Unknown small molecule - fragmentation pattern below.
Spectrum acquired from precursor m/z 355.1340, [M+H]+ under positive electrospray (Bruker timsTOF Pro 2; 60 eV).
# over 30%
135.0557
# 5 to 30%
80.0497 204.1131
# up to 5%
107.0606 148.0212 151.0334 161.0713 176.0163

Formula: C17H18N6OS
Smiles: c12c(C(=O)N3CCN(c4ncnc5sccc45)CC3)cnn1CCC2
